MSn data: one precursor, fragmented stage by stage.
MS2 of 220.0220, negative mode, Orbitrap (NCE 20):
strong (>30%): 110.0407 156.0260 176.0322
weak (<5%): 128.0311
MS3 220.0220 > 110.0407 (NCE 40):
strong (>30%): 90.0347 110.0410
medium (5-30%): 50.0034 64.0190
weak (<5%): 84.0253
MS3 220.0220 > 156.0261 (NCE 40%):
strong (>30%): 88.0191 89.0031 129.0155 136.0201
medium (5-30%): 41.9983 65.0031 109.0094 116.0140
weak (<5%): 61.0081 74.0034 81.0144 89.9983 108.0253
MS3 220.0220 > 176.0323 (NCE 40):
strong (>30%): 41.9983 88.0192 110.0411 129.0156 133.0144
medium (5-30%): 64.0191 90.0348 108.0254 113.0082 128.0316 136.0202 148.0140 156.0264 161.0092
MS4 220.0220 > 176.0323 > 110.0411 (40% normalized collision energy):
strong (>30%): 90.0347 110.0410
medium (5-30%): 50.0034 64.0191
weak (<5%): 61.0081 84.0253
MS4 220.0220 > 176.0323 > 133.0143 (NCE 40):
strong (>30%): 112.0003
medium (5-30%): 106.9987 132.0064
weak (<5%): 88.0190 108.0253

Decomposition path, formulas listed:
C8H5F3NO3- -(CHFO2)-> C7H4F2NO-
C8H5F3NO3- -(CO2)-> C7H5F3NO- -(C2H3O)-> C5H2F3N-
{"adduct": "[M-H]-", "formula": "C8H6F3NO3", "smiles": "O=C(O)Cn1cc(C(F)(F)F)ccc1=O"}
